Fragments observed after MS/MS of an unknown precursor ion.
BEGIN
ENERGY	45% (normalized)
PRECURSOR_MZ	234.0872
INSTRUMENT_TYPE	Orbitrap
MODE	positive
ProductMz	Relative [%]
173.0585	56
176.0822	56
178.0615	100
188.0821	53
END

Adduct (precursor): [M+H-H2O]+
Top-ranked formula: C11H13N3O4
Putative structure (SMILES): COc1ccc2ncc(=O)n(C(CO)CO)c2n1
Name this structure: beta-lactamase-IN-1
